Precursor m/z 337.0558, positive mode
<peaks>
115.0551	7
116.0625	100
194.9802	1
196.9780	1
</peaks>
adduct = [M+H]+
formula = C15H17BrN2O2
precursor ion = C15H18BrN2O2+
smiles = NC(=O)C1CCN(C(=O)C2(c3cccc(Br)c3)CC2)C1
name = 1-[1-(3-bromophenyl)cyclopropanecarbonyl]pyrrolidine-3-carboxamide
instrument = Bruker timsTOF Pro 2
collision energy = 40 eV
ccs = 168.8
